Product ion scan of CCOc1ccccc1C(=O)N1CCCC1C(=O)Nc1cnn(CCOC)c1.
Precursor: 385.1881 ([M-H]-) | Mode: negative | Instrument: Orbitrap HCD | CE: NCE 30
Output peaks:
93.0340|8 (C6H5O-);
108.0197|6 (C4H2N3O-);
114.0555|13;
144.0448|39 (C9H6NO-);
160.0760|16 (C10H10NO-);
172.0761|100 (C11H10NO-);
190.0865|23 (C11H12NO2-);
204.0657|13 (C11H10NO3-);
208.1084|5 (C10H14N3O2-);
235.0828|14 (C10H11N4O3-);
237.1349|59 (C11H17N4O2-);
242.0927|9;
260.1032|16;
357.1564|33 (C18H21N4O4-);
385.1875|35 (C20H25N4O4-)
